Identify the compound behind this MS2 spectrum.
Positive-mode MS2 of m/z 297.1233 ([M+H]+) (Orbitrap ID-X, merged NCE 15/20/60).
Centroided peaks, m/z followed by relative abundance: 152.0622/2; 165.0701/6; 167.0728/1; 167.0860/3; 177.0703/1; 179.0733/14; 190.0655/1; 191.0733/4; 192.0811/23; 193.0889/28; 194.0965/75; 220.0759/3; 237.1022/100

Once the [M+H]+ adduct is accounted for, M = 297.1233 - 1.0073 = 296.1160 Da.
18 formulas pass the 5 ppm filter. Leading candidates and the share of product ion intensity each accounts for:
C17H16N2O3 -0.2 ppm, 100%
C9H17F5N2O3 +0.3 ppm, 50%
C8H18FN6O3P -0.6 ppm, 93%
C9H20N4O5S +2.0 ppm, 68%
C10H13FN8O2 +5.0 ppm, 99%
Rather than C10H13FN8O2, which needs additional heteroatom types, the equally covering C17H16N2O3 is selected (-0.2 ppm, RDBE 11).
Fragment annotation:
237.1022 C15H13N2O+, loss of acetic acid (C2H4O2)
194.0965 C14H12N+, loss of C3H5NO3
193.0889 C14H11N+, loss of C3H6NO3
192.0811 C14H10N+, loss of C3H7NO3
191.0733 C14H9N+, loss of C3H8NO3
179.0733 C13H9N+, loss of C4H8NO3
165.0701 C13H9+, loss of C4H8N2O3
Identity: Eslicarbazepine acetate, C17H16N2O3, structure CC(=O)OC1Cc2ccccc2N(C(N)=O)c2ccccc21.
